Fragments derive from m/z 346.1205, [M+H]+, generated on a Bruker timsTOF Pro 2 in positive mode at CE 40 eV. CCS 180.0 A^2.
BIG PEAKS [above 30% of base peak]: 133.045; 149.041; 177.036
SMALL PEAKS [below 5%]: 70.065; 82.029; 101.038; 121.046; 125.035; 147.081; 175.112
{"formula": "C17H16FN3O4", "name": "(3S,5R)-1-(6-fluoro-2H-chromene-3-carbonyl)-5-(3-methyl-1,2,4-oxadiazol-5-yl)pyrrolidin-3-ol", "smiles": "Cc1noc(C2CC(O)CN2C(=O)C2=Cc3cc(F)ccc3OC2)n1"}
